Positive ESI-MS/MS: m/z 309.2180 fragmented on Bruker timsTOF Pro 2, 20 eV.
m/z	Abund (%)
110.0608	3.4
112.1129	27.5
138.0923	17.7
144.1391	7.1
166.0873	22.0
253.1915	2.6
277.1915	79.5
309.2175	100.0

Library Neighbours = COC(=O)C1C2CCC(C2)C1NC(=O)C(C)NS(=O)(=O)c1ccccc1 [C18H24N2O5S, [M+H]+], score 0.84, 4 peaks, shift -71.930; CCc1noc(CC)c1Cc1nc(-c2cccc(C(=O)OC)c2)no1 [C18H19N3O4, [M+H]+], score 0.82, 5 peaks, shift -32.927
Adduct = [M+H]+
Formula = C17H28N2O3
Fragments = 277.1915 C16H25N2O2+, 166.0873 C9H12NO2+, 144.1391 C8H18NO+, 138.0923 C8H12NO+, 112.1129 C7H14N+
Neutral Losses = CH4O (methanol) to 277.1915
Rdbe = 5
Smiles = CCc1noc(CC)c1CC(=O)N1CCCCC(COC)C1
